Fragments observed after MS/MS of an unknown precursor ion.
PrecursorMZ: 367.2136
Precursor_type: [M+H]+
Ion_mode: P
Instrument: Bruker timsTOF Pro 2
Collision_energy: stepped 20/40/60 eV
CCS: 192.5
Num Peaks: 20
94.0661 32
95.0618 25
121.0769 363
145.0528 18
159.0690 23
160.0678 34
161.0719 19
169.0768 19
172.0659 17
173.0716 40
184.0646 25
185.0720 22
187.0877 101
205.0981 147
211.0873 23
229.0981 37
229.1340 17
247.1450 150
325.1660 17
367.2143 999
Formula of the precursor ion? C21H27N4O2+
Which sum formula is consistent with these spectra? C21H26N4O2
Note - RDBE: 11
Structural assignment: n1cc(C)cn1CC1CN(c2ccnc3c(OCCC)cccc23)CCO1
